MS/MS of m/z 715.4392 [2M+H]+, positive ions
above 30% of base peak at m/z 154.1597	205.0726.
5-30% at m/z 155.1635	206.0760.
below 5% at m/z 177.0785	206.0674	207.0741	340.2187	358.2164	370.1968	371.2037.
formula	C19H27N5O2
precursor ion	C38H55N10O4+
fragments	205.0726 C9H9N4O2+; 154.1597 C10H20N+
smiles	Cn1ncc2c(=O)[nH]c(CCC(=O)N3CCC(C4CCCCC4)C3)nc21
instrument	Bruker timsTOF Pro 2
collision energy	60 eV
ccs	281.1
